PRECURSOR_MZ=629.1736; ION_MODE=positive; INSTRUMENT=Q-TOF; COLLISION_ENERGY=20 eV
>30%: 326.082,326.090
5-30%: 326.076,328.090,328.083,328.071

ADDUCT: [2M+Na]+
NEUTRAL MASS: 303.0929
FORMULA: C16H17NO3S
FRAGMENTS: 326.082 C16H17NNaO3S+
